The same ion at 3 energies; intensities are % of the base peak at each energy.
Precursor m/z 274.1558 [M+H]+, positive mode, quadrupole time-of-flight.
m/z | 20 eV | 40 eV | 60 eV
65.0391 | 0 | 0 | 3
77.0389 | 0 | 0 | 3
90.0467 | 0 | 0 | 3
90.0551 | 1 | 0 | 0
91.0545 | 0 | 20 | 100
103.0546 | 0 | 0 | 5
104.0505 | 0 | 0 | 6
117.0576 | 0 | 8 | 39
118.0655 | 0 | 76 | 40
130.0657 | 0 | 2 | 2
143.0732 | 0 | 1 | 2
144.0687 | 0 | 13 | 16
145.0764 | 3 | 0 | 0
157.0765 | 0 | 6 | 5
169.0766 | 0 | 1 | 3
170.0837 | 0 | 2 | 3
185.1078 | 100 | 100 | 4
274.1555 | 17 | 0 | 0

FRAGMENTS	185.1078 C12H13N2+, 144.0687 C9H8N2+
FORMULA	C15H19N3O2
SMILES	CCC(NC(=O)COC)c1nc(-c2ccccc2)c[nH]1
